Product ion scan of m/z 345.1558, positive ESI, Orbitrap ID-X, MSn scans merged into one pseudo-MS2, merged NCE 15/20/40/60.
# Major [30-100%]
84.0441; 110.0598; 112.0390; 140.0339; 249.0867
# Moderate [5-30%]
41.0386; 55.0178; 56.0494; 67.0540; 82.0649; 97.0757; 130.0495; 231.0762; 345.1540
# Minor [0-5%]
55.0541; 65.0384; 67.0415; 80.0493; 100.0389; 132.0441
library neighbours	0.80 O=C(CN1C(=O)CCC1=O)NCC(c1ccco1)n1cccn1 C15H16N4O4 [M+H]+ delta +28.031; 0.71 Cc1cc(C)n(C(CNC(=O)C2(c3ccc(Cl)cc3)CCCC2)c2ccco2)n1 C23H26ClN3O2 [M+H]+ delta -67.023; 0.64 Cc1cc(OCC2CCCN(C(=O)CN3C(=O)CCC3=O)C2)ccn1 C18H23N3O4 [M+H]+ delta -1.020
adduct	[M+H]+
formula	C17H20N4O4
smiles	Cc1cc(C)n(C(CNC(=O)CN2C(=O)CCC2=O)c2ccco2)n1
